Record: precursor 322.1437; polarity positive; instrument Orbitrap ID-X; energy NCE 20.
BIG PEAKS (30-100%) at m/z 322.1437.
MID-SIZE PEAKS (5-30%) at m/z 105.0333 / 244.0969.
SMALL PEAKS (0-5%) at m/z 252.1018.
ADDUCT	[M+H]+
FORMULA	C20H19NO3
SMILES	Cc1c(C(=O)c2ccccc2)oc2cc(NC(=O)C(C)C)ccc12
